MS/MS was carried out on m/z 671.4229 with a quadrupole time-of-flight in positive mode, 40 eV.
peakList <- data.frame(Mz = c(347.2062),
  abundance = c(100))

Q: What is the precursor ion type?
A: [2M+Na]+
Q: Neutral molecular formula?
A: C16H28N4O3
